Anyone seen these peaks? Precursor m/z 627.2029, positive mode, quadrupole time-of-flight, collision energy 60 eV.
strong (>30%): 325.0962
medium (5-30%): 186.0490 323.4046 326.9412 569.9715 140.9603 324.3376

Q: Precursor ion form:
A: [2M+Na]+
Q: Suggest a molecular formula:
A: C16H15FN2O3
